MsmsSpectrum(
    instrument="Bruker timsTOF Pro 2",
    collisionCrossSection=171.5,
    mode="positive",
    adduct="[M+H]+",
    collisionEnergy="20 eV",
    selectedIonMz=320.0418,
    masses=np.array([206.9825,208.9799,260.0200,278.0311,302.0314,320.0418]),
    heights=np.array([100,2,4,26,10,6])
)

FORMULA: C12H9ClF3N3O2
SMILES: Cc1nc(CNC(=O)c2cc(Cl)cc(C(F)(F)F)c2)no1
NAME: 3-chloro-N-[(5-methyl-1,2,4-oxadiazol-3-yl)methyl]-5-(trifluoromethyl)benzamide
